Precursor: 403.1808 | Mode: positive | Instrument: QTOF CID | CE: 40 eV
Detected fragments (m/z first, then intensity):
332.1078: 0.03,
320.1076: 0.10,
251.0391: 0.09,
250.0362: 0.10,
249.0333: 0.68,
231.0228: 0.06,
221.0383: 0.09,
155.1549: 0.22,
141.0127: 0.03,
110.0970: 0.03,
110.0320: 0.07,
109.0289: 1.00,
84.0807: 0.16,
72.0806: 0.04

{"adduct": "[M+H]+", "formula": "C20H26N4O3S", "smiles": "Cc1occc1C(=O)Nc1nc(CC(=O)N2CCC(N3CCCC3)CC2)cs1"}
